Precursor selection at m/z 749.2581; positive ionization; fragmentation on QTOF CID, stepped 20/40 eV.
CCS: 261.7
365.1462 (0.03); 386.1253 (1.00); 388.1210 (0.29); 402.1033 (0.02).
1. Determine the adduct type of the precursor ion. [2M+Na]+
2. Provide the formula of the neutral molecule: C18H22ClN3O3
